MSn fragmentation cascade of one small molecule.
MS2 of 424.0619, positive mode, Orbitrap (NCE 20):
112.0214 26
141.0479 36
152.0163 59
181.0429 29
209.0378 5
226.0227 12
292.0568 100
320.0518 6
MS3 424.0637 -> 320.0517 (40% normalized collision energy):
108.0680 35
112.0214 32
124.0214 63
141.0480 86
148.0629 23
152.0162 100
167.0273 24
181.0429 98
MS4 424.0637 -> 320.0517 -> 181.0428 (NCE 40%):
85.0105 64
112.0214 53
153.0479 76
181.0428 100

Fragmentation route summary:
C17H18N3O6S2+ -(C3H4O4)-> C14H14N3O2S2+ -(C6H5NOS)-> C8H9N2OS+
Which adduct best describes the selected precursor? [M+H]+. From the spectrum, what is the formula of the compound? C17H17N3O6S2. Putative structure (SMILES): CC(=O)OCC1=C(C(=O)O)N2C(=O)C(NC(=O)CSc3ccncc3)C2SC1. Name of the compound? cephapirin.
